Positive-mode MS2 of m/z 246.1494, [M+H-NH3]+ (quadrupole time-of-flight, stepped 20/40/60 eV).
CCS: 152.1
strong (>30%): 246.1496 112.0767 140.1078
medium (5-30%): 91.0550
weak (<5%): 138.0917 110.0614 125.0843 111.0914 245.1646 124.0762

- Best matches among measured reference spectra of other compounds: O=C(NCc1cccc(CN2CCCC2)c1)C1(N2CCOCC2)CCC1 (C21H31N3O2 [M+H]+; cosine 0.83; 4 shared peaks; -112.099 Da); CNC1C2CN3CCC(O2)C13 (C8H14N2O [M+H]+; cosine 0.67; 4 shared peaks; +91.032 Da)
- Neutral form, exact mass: 262.1681
- Which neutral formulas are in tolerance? C8H22N8S (-0.5 ppm), C15H22N2O2 (+2.1 ppm), C10H23ClN6 (+5.3 ppm), C8H19FN8O (+8.0 ppm); 7 CHNOPSFCl formulas within 10 ppm
- What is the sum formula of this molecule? C15H22N2O2
- Precursor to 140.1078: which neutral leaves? C7H6O
- Which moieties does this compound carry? amide; primary amine; benzene ring
- Best-matching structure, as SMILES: CN(CCN)C(=O)C1CCCOC1c1ccccc1
